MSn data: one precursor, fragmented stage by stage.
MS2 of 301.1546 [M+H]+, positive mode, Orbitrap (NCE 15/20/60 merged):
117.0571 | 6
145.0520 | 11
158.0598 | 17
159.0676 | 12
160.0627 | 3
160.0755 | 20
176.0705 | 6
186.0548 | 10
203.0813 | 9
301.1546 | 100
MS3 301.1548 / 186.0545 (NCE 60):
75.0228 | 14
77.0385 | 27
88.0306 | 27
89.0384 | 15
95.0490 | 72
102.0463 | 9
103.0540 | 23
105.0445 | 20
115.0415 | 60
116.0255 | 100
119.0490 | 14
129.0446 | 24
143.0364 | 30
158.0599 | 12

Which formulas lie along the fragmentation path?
C17H21N2O3+, minus C6H13NO gives C11H8NO2+
FORMULA: C17H20N2O3
SMILES: O1CCC(CNC(=O)c2ccnc3ccc(OC)cc23)CC1
